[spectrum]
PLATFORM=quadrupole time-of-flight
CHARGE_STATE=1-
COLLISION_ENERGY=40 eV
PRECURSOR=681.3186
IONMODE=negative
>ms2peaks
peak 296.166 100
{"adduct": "[2M-H]-", "precursor_ion": "C40H45N2O8-", "fragments": "296.166 C19H22NO2-", "formula": "C20H23NO4", "rdbe": "10", "groups": "carboxylic acid; amide; benzene ring; furan", "smiles": "c1cccc2c1C(NC(=O)c1ccoc1CC(=O)O)C(C(C)C)CC2"}
